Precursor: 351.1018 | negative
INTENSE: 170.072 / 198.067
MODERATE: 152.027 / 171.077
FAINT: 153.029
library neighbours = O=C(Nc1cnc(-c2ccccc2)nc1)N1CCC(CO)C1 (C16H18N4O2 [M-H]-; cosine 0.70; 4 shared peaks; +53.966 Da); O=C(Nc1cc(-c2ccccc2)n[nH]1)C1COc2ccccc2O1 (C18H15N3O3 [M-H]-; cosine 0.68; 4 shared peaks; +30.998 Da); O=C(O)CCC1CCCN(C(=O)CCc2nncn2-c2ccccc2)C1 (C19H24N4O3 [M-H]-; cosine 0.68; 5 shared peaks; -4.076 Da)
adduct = [M-H]-
neutral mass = 352.1091
formula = C19H17ClN4O
fragments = 198.067 C11H8N3O-, 170.072 C10H8N3-, 152.027 C8H7ClN-
name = 1-(6-chloro-2,3-dihydro-1H-indol-1-yl)-2-(4-methyl-5-phenyl-4H-1,2,4-triazol-3-yl)ethan-1-one
smiles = Cn1c(CC(=O)N2CCc3ccc(Cl)cc32)nnc1-c1ccccc1
instrument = Bruker timsTOF Pro 2
collision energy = 40 eV
ccs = 190.3
